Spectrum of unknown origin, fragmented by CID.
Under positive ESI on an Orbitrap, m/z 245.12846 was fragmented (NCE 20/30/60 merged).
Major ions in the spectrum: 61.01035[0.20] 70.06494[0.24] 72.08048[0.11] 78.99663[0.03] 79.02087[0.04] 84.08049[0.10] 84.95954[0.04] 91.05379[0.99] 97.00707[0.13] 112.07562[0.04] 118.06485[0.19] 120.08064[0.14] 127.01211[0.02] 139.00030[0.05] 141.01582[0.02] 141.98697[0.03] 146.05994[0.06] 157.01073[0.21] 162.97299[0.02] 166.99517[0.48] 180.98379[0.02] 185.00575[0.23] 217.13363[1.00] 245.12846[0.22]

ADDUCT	[M+H-H2O]+
NEUTRAL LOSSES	CO (carbon monoxide) to 217.13363
FORMULA	C14H18N2O3
SMILES	O=C(NCC(=O)N1CCCC1)C(O)c1ccccc1
